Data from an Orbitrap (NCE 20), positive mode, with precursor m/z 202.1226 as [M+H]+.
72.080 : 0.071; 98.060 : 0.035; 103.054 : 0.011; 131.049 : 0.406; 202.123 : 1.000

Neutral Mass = 201.1154
Formula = C13H15NO
Class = Phenylpropanoids and polyketides > Cinnamic acids and derivatives
Smiles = O=C(C=Cc1ccccc1)N1CCCC1
Name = 1-Cinnamoylpyrrolidine
Main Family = Piperaceae
